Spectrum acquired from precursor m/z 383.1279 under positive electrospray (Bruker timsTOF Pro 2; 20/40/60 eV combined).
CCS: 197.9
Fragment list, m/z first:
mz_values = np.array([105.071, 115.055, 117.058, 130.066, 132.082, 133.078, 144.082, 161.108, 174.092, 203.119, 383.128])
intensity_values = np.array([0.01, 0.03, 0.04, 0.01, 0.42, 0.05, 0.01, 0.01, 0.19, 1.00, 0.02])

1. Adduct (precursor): [M+H]+
2. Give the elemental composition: C20H19ClN4O2
3. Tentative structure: CC(=O)Nc1cccc2c1CCN(Cc1nc(-c3ccc(Cl)cc3)no1)C2
